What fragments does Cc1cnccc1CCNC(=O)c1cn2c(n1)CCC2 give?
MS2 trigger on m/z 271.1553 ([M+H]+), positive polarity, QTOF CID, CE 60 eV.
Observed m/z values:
{120.082, 100.0} [C8H10N+] / {135.056, 53.2} [C7H7N2O+] / {77.039, 18.9} [C6H5+] / {118.066, 15.4} [C8H8N+] / {92.050, 12.7} [C6H6N+] / {80.050, 11.1} [C5H6N+] / {107.025, 9.8} [C5H3N2O+] / {107.061, 9.4} [C6H7N2+] / {91.055, 7.4} [C7H7+] / {104.050, 7.0} [C7H6N+] / {119.074, 6.4} [C8H9N+] / {105.057, 5.9} [C7H7N+] / {93.058, 3.0} [C6H7N+] / {65.039, 2.5} / {117.058, 2.2} [C8H7N+]
CCS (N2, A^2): 166.1
